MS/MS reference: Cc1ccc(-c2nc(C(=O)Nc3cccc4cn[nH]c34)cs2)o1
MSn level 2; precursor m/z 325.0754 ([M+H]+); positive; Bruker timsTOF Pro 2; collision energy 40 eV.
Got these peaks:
data <- data.frame(mass = c(108.0449, 120.0452, 156.0561, 164.0171, 192.0120, 200.0279, 265.0540, 307.0645),
  intensity = c(7, 87, 44, 22, 68, 100, 15, 42),
  label = c(NA, NA, NA, "C8H6NOS+", "C9H6NO2S+", NA, "C14H9N4S+", "C16H11N4OS+"))
